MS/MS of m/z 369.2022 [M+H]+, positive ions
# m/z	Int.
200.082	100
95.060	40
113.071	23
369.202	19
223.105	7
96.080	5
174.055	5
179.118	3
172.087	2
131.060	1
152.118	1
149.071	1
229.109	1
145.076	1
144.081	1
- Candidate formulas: C18H34ClFO2S (-0.8 ppm), C20H33O2PS (+2.8 ppm), C19H24N6O2 (-3.1 ppm); 29 CHNOPSFCl formulas within 5 ppm
- Formula: C19H24N6O2
- Determine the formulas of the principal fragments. 200.082 C11H10N3O+, 113.071 C5H9N2O+, 95.060 C5H7N2+
- Ring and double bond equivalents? 11
- Does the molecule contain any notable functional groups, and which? amide; urea; pyridine; piperidine; pyrazole
- Assigned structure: Cc1cc(C)n(-c2ccc(C(=O)N3CCC(N4CCNC4=O)CC3)cn2)n1
- Which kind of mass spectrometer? Orbitrap ID-X
- Energy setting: merged NCE 20/30/60
